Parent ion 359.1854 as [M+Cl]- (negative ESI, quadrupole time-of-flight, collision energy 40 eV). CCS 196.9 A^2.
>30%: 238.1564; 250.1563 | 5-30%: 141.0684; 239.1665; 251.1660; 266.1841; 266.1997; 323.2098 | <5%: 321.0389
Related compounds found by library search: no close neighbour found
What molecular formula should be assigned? C16H28N4O3
Major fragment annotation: 250.1563 C13H20N3O2-, 238.1564 C12H20N3O2-, 141.0684 C6H9N2O2-
Annotated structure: CN1C(=O)CCC(NC(=O)NC2CC(C)(C)NC(C)(C)C2)C1=O
